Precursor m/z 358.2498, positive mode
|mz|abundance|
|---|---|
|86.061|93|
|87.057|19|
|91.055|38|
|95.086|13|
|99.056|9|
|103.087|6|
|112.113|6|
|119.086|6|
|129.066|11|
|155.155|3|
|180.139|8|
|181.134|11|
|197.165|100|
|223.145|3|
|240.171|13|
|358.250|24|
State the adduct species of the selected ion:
[M+H]+
What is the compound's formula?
C21H31N3O2
Annotation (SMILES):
c1ccc(C(CC)NC(=O)N2CCN(C(C)=O)C3(CCCCC3)C2)cc1
Instrument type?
Bruker timsTOF Pro 2
Which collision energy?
20/40/60 eV combined
Collision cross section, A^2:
189.7
